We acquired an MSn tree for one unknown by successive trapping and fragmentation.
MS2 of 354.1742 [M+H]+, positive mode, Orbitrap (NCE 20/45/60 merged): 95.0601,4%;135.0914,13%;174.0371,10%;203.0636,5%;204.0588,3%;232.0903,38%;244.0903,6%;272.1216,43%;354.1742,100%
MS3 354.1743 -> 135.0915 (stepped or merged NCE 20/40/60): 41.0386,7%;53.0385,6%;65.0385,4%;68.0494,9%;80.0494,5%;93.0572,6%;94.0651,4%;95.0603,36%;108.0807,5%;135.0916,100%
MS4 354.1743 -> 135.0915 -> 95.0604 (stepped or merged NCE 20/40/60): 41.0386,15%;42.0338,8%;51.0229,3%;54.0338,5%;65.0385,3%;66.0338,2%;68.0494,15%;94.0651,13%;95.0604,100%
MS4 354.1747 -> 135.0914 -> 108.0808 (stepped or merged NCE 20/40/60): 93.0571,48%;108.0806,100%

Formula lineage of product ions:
C19H24N5S+ -(C11H13N3S)-> C8H11N2+ -(C3H4)-> C5H7N2+
C19H24N5S+ -(C11H13N3S)-> C8H11N2+ -(CHN)-> C7H10N+
Question: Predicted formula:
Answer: C19H23N5S
Question: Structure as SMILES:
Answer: Cc1cnn(CC2CN(c3nc(C)nc4sc5c(c34)CCCC5)C2)c1
